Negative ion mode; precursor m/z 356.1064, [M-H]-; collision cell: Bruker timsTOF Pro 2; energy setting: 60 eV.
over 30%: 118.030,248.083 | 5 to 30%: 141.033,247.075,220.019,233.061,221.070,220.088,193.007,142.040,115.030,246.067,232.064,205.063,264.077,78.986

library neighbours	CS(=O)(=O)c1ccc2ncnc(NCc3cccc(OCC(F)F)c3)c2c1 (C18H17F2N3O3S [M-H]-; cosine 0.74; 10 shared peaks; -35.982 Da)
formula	C18H19N3O3S
smiles	CCOc1cccc(CNc2ncnc3ccc(S(C)(=O)=O)cc23)c1
name	N-[(3-ethoxyphenyl)methyl]-6-methanesulfonylquinazolin-4-amine
